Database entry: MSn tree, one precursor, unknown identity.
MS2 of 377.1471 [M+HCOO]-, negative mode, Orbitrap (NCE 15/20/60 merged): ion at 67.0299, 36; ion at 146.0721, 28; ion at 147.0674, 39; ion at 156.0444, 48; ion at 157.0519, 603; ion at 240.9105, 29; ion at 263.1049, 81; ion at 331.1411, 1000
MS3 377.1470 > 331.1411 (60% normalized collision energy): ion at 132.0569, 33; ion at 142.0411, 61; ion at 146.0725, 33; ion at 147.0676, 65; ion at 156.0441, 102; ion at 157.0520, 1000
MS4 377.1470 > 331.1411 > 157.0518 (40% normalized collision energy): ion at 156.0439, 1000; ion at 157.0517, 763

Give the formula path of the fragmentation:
C18H17N8O2- -(CH2O2)-> C17H15N8- -(C9H10N4)-> C8H5N4-
Q: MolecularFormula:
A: C17H16N8
Q: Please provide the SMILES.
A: c1cc(Nc2cc(C3CC3)[nH]n2)nc(Nc2ccc3nc[nH]c3c2)n1
